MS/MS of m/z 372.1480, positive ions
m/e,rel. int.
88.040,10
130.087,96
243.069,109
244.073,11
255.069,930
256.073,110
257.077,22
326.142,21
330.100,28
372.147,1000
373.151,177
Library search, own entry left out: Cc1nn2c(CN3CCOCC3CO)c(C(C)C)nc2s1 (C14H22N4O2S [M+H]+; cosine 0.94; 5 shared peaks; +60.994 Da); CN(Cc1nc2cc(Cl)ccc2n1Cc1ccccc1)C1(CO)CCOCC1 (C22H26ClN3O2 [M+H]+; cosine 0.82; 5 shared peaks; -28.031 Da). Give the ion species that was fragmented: [M+H]+. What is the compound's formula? C20H22ClN3O2. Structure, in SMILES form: CC(C)N(CC(=O)O)Cc1nc2cc(Cl)ccc2n1Cc1ccccc1. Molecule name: 2-{[(1-benzyl-5-chloro-1H-1,3-benzodiazol-2-yl)methyl](propan-2-yl)amino}acetic acid. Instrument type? Bruker timsTOF Pro 2. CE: 20 eV. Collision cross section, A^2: 187.8.
